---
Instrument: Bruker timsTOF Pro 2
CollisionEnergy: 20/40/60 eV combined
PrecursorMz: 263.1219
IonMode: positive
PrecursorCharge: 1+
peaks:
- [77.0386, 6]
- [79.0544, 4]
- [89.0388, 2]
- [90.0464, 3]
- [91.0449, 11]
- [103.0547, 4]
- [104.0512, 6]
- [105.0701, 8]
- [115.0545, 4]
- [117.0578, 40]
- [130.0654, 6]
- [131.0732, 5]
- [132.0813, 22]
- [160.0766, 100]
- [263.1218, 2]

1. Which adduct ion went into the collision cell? [M+H]+
2. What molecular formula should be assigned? C14H18N2OS
3. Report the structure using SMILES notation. C1CN(C(=O)c2cccc(NCC=C)c2)CCS1
4. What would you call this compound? N-(prop-2-en-1-yl)-3-(thiomorpholine-4-carbonyl)aniline
